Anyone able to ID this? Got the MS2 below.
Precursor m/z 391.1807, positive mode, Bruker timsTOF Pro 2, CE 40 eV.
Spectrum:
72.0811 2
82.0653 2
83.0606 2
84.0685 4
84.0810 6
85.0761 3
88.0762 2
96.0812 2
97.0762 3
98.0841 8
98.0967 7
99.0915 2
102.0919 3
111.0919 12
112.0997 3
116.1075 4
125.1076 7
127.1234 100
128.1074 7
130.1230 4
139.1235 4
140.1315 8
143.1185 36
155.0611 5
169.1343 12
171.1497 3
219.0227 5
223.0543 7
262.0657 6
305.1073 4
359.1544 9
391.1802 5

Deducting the [M+H]+ adduct from the precursor gives 391.1807 - 1.0073 = 390.1734 Da.
Accurate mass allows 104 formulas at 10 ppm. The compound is C19H26N4O3S (+2.2 ppm, 9 rings plus double bonds).
Taking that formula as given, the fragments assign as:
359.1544 C18H23N4O2S+, loss of methanol (CH4O)
169.1343 C9H17N2O+, loss of C10H10N2O2S
143.1185 C7H15N2O+, loss of C12H12N2O2S
140.1315 C8H16N2+, loss of C11H11N2O3S
127.1234 C7H15N2+, loss of C12H12N2O3S
111.0919 C6H11N2+, loss of C13H16N2O3S
98.0841 C5H10N2+, loss of C14H17N2O3S
Fragmentation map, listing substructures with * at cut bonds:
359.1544 *CCN1CCN(S(=O)(=O)c2cnc(-c3ccccc3)nc2)CC1CC
169.1343 *N1CCN(CCOC)C(CC)C1
143.1185 *C1CN(*)CCN1CCOC
140.1315 *CCN1CCN(*)CC1CC
The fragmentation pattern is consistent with CCC1CN(S(=O)(=O)c2cnc(-c3ccccc3)nc2)CCN1CCOC, formula C19H26N4O3S.
